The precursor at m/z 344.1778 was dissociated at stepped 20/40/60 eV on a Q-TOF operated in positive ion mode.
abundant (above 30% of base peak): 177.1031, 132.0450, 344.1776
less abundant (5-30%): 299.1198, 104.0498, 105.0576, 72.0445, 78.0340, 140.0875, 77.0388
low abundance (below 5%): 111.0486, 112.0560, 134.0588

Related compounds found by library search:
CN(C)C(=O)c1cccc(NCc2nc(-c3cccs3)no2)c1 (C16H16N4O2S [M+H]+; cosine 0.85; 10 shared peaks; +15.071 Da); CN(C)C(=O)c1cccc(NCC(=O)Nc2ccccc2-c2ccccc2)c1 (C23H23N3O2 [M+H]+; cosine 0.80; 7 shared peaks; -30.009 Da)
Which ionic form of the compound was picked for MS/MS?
[M+H]+
Neutral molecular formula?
C19H22FN3O2
In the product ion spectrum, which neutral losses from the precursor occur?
C2H7N (dimethylamine or ethylamine) to 299.1198
2D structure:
N(CC)(C(=O)CNc1ccc(C(=O)N(C)C)cc1)c1ccc(F)cc1
